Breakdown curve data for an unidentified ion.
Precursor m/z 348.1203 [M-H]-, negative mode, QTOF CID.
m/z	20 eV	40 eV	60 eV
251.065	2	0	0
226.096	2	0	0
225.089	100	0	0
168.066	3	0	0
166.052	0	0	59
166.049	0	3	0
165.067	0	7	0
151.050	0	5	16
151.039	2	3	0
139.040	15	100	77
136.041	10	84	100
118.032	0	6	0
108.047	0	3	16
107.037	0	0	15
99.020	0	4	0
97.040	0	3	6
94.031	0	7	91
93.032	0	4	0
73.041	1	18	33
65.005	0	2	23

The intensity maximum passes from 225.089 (C10H13N2O4-) at low energy to 136.041 (C7H6NO2-) at high energy.
Q: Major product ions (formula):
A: 225.089 C10H13N2O4-, 166.052 C8H8NO3-, 151.050 C7H7N2O2-, 139.040 C7H7O3-, 136.041 C7H6NO2-, 108.047 C6H6NO-, 94.031 C5H4NO-, 73.041 C2H5N2O-
Q: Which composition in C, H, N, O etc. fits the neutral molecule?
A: C16H19N3O6
Q: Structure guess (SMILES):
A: COC(=O)c1cc(CNC(=O)CNC(=O)NCc2ccco2)oc1C
